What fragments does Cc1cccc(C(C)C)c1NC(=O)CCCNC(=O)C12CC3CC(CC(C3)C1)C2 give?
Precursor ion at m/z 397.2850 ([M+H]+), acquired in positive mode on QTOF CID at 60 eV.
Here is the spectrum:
77.039	3	C6H5+
79.055	6	C6H7+
93.071	11	C7H9+
107.086	8	C8H11+
135.118	100	C10H15+
158.097	3	C11H12N+
218.154	3	C14H20NO+
